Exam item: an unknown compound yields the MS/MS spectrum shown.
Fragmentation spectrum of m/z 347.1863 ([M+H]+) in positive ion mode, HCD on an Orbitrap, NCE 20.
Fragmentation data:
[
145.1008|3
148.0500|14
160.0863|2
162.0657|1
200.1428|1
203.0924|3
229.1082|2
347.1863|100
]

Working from [M+H]+: M = 347.1863 - 1.0073 = 346.1790 Da.
22 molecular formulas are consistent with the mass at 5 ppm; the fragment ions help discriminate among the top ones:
C11H20F2N10O +0.2 ppm, 87%
C21H22N4O -1.0 ppm, 100%
C18H23FN4O2 -4.3 ppm, 100%
Fragment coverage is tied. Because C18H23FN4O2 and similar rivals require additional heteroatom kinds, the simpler C21H22N4O is chosen (-1.0 ppm; RDBE 13).
Product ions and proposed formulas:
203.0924 C10H11N4O+, loss of C11H12
148.0500 C7H6N3O+, loss of C14H17N
145.1008 C11H13+, loss of C10H10N4O
Structure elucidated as Cc1ccccc1C1CC(N(C(=O)c2cnc3nccn3c2)C2CC2)C1; its formula is C21H22N4O.
